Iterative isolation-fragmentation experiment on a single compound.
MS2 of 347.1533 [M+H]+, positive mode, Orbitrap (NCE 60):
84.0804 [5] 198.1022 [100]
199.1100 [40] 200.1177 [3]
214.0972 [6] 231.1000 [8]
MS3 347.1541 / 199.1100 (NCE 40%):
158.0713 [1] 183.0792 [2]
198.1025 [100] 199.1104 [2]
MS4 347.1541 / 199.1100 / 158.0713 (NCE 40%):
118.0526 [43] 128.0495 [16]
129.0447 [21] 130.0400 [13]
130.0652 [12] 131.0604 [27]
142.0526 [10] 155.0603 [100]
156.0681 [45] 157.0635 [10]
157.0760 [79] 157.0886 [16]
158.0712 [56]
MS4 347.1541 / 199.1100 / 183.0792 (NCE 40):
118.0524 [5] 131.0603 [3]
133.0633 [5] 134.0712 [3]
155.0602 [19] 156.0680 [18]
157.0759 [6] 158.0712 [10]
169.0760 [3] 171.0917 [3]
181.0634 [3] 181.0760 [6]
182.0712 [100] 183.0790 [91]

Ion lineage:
C17H23N4O2S+, minus C5H10NO2S gives C12H13N3+, minus C3H5 gives C9H8N3+
C17H23N4O2S+, minus C5H10NO2S gives C12H13N3+, minus CH4 gives C11H9N3+
Question: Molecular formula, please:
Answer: C17H22N4O2S
Question: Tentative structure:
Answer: Cc1cc(C)nc(Nc2ccc(S(=O)(=O)N3CCCCC3)cc2)n1
